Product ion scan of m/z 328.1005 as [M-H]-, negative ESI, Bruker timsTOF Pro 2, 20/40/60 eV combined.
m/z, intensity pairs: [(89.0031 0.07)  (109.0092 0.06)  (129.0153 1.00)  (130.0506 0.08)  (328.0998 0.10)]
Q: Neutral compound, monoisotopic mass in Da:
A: 329.1075
Q: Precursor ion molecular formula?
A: C15H16F2NO5-
Q: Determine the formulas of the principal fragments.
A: 130.0506 C5H8NO3-, 129.0153 C6H3F2O-, 109.0092 C6H2FO-, 89.0031 C6HO-
Q: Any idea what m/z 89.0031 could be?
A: C6HO-
Q: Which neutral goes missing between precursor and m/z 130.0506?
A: C10H8F2O2
Q: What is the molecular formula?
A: C15H17F2NO5
Q: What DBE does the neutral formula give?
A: 7
Q: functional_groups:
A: carboxylic acid; amide; benzene ring; morpholine; aryl fluoride
Q: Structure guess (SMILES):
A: O=C(O)C1COCCN1C(=O)CCCOc1ccc(F)cc1F
